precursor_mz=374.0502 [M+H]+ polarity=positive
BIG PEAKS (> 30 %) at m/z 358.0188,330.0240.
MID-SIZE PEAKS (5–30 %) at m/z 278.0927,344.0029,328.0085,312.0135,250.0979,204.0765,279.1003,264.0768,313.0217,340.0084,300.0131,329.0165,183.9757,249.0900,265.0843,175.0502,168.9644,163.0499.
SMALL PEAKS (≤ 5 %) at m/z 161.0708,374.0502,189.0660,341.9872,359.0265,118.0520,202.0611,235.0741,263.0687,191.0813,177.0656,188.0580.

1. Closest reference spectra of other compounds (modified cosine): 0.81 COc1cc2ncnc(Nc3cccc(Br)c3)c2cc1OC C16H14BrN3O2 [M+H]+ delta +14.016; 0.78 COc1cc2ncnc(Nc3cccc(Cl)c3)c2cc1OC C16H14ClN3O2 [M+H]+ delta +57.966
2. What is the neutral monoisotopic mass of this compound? 373.0426
3. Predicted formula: C17H16BrN3O2
4. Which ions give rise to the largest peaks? 358.0188 C16H13BrN3O2+; 330.0240 C15H13BrN3O+; 278.0927 C16H12N3O2+
5. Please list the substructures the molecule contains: methoxy; aniline nitrogen; benzene ring; pyrimidine; aryl bromide
6. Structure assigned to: EBE-A22
7. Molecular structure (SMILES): c1(OC)cc2ncnc(N(C)c3cccc(Br)c3)c2cc1OC
8. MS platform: Orbitrap ID-X
9. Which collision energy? NCE 60
